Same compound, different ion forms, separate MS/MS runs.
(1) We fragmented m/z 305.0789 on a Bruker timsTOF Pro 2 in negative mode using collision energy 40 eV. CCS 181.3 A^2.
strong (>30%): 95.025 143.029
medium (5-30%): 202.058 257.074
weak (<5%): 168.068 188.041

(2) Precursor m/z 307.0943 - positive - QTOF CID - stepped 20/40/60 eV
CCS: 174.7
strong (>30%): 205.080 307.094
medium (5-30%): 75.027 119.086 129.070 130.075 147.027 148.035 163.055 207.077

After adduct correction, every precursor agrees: 306.0862 from 305.0789 as [M-H]-; 306.0870 from 307.0943 as [M+H]+.
Question: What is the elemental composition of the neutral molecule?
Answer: C15H18N2OS2
Question: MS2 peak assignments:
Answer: from the [M-H]- precursor, 257.074 C14H13N2OS-, 202.058 C11H10N2S-, 143.029 C5H7N2OS-
Question: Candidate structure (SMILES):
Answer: CSCCC(=O)Nc1nc(-c2ccc(C)cc2)c(C)s1
Question: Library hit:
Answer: N-[5-methyl-4-(4-methylphenyl)-1,3-thiazol-2-yl]-3-(methylsulfanyl)propanamide
